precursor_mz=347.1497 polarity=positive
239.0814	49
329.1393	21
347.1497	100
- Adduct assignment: [M+H]+
- Which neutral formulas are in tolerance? C20H18N4O2 (-1.6 ppm), C11H20FN8O2P (-1.9 ppm), C13H18N10S (-3.6 ppm), C13H24F2O8 (-4.3 ppm), C17H19FN4O3 (-4.9 ppm); 38 CHNOPSFCl formulas within 5 ppm
- Elemental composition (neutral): C20H18N4O2
- Anyone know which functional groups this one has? amide; benzene ring; pyridine
- Structure, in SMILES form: Cc1ccnc(NC(=O)c2cccc(NC(=O)c3cccnc3)c2C)c1
- Instrument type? Orbitrap ID-X
- Collision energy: 20% (normalized)
